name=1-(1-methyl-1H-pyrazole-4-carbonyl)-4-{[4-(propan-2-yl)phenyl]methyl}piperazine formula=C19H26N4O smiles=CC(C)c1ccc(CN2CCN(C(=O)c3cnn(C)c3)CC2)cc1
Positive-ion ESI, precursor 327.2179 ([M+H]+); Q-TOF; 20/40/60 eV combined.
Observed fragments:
133.1019 100 C10H13+
105.0705 41 C8H9+
327.2185 18 C19H27N4O+
109.0402 14 C5H5N2O+
91.0546 12 C7H7+
117.0705 11 C9H9+
118.0782 10 C9H10+
131.0863 4 C10H11+
CCS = 191.1
